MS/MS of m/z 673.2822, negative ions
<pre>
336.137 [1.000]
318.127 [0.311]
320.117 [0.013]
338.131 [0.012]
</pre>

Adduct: [2M-H]-
Neutral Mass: 337.1445
Formula: C18H24ClNO3
Precursor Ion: C36H47Cl2N2O6-
Fragments: 336.137 C18H23ClNO3-; 318.127 C18H21ClNO2-
Rdbe: 7
Smiles: CC(C)C(NC(=O)C1CCC(C(=O)O)CC1)c1ccc(Cl)cc1
Name: 4-{[1-(4-chlorophenyl)-2-methylpropyl]carbamoyl}cyclohexane-1-carboxylic acid
Instrument: Bruker timsTOF Pro 2
Collision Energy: 40 eV
Ccs: 264.4
